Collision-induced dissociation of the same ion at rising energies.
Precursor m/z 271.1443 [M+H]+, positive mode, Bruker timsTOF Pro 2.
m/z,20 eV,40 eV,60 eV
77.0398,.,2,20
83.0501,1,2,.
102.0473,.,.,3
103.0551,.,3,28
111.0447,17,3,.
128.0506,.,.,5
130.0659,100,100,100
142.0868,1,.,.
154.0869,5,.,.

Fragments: 130.0659 C9H8N+; 111.0447 C6H7O2+; 77.0398 C6H5+
Formula: C16H18N2O2
Smiles: N(C)(Cc1ccc2cc[nH]c2c1)C(=O)C1C2COCC21
